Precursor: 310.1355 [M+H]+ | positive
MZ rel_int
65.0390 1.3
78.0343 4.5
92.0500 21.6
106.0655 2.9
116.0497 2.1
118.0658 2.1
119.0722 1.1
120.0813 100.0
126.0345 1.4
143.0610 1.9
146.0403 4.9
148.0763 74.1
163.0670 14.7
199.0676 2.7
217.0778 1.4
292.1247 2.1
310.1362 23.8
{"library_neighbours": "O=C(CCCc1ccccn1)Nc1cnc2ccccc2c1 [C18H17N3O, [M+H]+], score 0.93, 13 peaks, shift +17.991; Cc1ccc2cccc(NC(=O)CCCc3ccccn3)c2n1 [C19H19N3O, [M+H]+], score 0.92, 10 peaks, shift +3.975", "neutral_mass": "309.1277", "formula": "C18H16FN3O", "smiles": "O=C(CCCc1ccccn1)Nc1cnc2c(F)cccc2c1", "instrument": "Bruker timsTOF Pro 2", "collision_energy": "20/40/60 eV combined", "ccs": "177.6"}
